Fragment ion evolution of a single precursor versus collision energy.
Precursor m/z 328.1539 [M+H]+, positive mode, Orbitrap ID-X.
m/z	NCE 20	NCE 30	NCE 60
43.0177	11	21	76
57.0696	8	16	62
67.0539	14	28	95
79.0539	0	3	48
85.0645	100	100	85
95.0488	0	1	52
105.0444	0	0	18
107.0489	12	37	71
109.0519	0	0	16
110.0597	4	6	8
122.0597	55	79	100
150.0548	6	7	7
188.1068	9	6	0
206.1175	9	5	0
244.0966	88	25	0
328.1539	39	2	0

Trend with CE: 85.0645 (C5H9O+) dominant early, 122.0597 (C7H8NO+) dominant late.
Q: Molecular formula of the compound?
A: C19H21NO4
Q: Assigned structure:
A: O=C(COc1ccccc1)Nc1cccc(OCC2CCCO2)c1
